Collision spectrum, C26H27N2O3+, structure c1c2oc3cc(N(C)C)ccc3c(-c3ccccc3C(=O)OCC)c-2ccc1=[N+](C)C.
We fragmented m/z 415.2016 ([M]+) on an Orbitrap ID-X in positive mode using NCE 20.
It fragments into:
# m/z	Relative
415.2021	100.0
387.1705	2.1
119.0852	34.6
